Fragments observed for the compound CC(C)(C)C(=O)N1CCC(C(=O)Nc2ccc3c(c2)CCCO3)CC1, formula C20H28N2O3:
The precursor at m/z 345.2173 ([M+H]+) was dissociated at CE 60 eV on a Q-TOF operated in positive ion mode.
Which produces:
      m/e    RA (%) assignment
=============================
   68.050         8    C4H6N+
   77.039        19     C6H5+
   82.065        34    C5H8N+
   84.081       100   C5H10N+
   93.058         7    C6H7N+
   94.065        45    C6H8N+
  112.076        91  C6H10NO+
  120.081        13   C8H10N+
  121.053        10   C7H7NO+
  122.061        11   C7H8NO+
  144.081         7  C10H10N+
  148.076        30  C9H10NO+
  149.084         7  C9H11NO+
  150.092        11  C9H12NO+
  172.076        10 C11H10NO+
  200.108        15 C13H14NO+
Collision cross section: 188.9
